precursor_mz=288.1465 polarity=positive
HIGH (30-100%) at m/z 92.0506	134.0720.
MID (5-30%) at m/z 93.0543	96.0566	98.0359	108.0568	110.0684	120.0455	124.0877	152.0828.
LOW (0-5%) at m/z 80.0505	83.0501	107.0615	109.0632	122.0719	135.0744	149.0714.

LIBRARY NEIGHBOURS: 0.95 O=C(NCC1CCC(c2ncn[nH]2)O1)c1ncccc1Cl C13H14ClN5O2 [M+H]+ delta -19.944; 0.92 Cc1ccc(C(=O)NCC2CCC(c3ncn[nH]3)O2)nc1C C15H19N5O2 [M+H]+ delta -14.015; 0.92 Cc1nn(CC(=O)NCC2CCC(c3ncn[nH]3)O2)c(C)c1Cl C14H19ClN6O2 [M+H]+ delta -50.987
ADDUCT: [M+H]+
CANDIDATE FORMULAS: C13H22ClN3O2 (-2.9 ppm), C14H17N5O2 (+3.5 ppm), C8H19F2N5O4 (-4.5 ppm), C11H21ClF3N3 (+5.6 ppm), C11H18F5N3 (-10.0 ppm); 19 CHNOPSFCl formulas within 10 ppm
FORMULA: C14H17N5O2
FRAGMENTS: 152.0828 C7H10N3O+, 134.0720 C7H8N3+, 124.0877 C6H10N3+, 120.0455 C7H6NO+, 108.0568 C5H6N3+, 98.0359 C3H4N3O+, 96.0566 C4H6N3+, 92.0506 C6H6N+
RDBE: 9
GROUPS: amide; pyridine
SMILES: Cc1cccnc1C(=O)NCC1CCC(c2ncn[nH]2)O1
INSTRUMENT: Bruker timsTOF Pro 2
COLLISION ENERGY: 40 eV
